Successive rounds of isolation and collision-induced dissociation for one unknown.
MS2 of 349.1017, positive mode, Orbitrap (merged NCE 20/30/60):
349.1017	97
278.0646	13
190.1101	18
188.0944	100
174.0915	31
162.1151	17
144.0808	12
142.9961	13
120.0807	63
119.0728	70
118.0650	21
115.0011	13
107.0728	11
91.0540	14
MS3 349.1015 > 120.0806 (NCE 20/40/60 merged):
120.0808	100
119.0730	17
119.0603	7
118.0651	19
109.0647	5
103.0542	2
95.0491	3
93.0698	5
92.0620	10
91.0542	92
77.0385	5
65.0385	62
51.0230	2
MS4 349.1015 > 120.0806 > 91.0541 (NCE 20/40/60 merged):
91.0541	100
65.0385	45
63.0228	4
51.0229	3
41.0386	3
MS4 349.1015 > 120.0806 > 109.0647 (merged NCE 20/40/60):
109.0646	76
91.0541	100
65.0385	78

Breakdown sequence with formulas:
C17H18FN2O3S+ -(C9H8FNO3S)-> C8H10N+ -(CH3N)-> C7H7+
adduct	[M+H]+
formula	C17H17FN2O3S
smiles	Cc1ccc(N2CCC(NS(=O)(=O)c3cccc(F)c3)C2=O)cc1
name	3-FLUORO-N-[1-(4-METHYLPHENYL)-2-OXOPYRROLIDIN-3-YL]BENZENE-1-SULFONAMIDE
